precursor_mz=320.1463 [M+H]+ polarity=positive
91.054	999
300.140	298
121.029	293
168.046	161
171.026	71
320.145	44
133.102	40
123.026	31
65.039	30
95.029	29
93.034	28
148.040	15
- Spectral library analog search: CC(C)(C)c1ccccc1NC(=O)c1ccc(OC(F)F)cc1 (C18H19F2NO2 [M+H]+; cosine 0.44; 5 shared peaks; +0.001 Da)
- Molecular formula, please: C18H19F2NO2
- Which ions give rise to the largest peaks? 300.140 C18H19FNO2+; 171.026 C8H5F2O2+; 168.046 C8H7FNO2+; 121.029 C7H5O2+; 91.054 C7H7+
- Enter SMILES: c1ccccc1C(CC)CNC(=O)c1ccccc1OC(F)F
- Instrument: Bruker timsTOF Pro 2
- CE: stepped 20/40/60 eV
- Collision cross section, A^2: 170.0
